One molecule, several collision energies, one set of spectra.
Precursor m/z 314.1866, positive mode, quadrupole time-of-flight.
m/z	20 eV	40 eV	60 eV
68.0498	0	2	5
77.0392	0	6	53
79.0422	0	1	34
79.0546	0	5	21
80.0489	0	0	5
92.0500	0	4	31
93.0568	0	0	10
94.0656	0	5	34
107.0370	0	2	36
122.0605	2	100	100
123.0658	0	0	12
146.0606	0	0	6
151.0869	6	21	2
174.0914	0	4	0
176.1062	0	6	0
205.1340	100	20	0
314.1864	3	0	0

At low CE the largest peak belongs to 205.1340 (C12H17N2O+); by high CE, 122.0605 (C7H8NO+) is largest.
Adduct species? [M+H]+
Main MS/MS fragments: 205.1340 C12H17N2O+, 151.0869 C8H11N2O+, 122.0605 C7H8NO+, 107.0370 C6H5NO+, 94.0656 C6H8N+, 92.0500 C6H6N+, 79.0546 C6H7+, 79.0422 C5H5N+
Write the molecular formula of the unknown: C18H23N3O2
Deduced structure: C1CN(Cc2cccc(OC)n2)CCC1Oc1ncccc1C
